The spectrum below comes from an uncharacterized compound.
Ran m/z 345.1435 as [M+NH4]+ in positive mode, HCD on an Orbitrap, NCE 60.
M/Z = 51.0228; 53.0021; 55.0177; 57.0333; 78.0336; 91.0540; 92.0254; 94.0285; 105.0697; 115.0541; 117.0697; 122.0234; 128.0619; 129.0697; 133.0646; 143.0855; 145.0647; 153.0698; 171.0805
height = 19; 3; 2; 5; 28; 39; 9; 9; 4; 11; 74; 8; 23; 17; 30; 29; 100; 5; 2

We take [M+NH4]+, so the intact neutral weighs 345.1435 - 18.0338 = 327.1097 Da.
5 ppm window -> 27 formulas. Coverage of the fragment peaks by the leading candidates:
C12H18N5O4P +0.1 ppm, 99%
C11H14FN7O4 +1.7 ppm, 99%
C18H17NO5 -3.1 ppm, 100%
Selected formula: C18H17NO5 (error -3.1 ppm, RDBE 11).
So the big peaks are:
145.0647 C10H9O+, loss of C8H12N2O4
143.0855 C11H11+, loss of C7H10N2O5
133.0646 C9H9O+, loss of C9H12N2O4
129.0697 C10H9+, loss of C8H12N2O5
128.0619 C10H8+, loss of C8H13N2O5
117.0697 C9H9+, loss of C9H12N2O5
91.0540 C7H7+, loss of C11H14N2O5; benzyl/tropylium
78.0336 C5H4N+, loss of C13H17NO5
51.0228 C4H3+, loss of C14H18N2O5
Product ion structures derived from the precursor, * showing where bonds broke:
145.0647 *CC(Cc1ccccc1)C(*)=O
133.0646 *C(=O)C(*)Cc1ccccc1
117.0697 *CC(*)Cc1ccccc1
91.0540 *Cc1ccccc1
Likely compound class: Benzenoids > Benzene and substituted derivatives > Nitrobenzenes
These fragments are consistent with 3BDO, C18H17NO5 (O=C1OC(COc2ccccc2[N+](=O)[O-])CC1Cc1ccccc1).
